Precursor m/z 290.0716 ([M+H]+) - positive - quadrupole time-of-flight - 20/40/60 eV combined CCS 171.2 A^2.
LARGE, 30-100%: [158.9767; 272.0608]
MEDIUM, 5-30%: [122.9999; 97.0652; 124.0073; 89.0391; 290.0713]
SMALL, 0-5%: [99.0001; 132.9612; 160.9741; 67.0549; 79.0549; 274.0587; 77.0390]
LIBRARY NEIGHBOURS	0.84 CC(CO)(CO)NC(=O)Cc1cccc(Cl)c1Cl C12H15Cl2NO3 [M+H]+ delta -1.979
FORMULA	C13H17Cl2NO2
NEUTRAL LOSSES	H2O (water) to 272.0608
NAME	4-({[(3,5-dichlorophenyl)methyl]amino}methyl)oxan-4-ol
SMILES	OC1(CNCc2cc(Cl)cc(Cl)c2)CCOCC1
